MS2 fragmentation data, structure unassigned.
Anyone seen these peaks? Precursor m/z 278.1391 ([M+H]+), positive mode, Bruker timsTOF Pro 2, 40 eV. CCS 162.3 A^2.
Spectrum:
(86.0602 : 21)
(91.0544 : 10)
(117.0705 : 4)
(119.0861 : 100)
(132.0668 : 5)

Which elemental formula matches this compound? C15H19NO4. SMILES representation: Cc1ccc(C)c(CC(=O)N2CCOC(C(=O)O)C2)c1.
